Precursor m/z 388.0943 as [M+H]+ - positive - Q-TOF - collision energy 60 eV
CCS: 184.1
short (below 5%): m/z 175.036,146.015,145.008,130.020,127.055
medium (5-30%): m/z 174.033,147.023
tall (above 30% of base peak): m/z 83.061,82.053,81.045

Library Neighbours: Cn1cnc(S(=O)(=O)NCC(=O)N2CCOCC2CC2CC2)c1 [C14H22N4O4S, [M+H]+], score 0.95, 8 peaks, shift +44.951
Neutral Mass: 387.0864
Candidate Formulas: C8H18ClF4N7O2S (+0.7 ppm), C16H16F3N3O3S (+1.5 ppm), C14H13N9O3S (+2.1 ppm), C18H15ClFN5O2 (-7.3 ppm); 164 CHNOPSFCl formulas within 10 ppm
Formula: C16H16F3N3O3S
Fragments: 174.033 C5H8N3O2S+, 83.061 C4H7N2+, 82.053 C4H6N2+
Smiles: S(=O)(=O)(c1ccnn1C)N1CC=C(c2cccc(OC(F)(F)F)c2)CC1
